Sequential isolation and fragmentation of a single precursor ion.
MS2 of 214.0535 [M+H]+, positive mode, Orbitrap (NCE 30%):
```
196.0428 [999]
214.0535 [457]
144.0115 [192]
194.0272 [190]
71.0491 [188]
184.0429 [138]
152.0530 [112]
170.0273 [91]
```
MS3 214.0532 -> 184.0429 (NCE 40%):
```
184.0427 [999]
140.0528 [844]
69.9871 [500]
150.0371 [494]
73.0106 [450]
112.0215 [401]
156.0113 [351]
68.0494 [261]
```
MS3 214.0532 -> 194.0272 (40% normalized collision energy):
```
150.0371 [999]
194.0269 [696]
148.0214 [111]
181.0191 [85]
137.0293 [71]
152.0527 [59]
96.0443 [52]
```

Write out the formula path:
C9H12NO3S+ -(CH2O)-> C8H10NO2S+
C9H12NO3S+ -(H4O)-> C9H8NO2S+
{"formula": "C9H11NO3S", "smiles": "Cc1nc(C2CCCO2)sc1C(=O)O"}
